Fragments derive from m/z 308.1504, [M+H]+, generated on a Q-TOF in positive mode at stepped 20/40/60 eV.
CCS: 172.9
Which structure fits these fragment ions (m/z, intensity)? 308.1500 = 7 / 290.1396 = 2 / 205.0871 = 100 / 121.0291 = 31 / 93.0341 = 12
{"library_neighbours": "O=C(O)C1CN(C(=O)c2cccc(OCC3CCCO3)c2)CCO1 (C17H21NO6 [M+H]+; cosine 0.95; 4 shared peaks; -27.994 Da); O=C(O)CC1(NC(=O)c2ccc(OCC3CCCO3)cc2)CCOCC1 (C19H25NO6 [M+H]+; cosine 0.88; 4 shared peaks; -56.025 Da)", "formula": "C16H21NO5", "fragments": "205.0871 C12H13O3+, 121.0291 C7H5O2+, 93.0341 C6H5O+", "groups": "carboxylic acid, amide, benzene ring", "smiles": "CN(CCC(=O)O)C(=O)c1cccc(OCC2CCCO2)c1"}
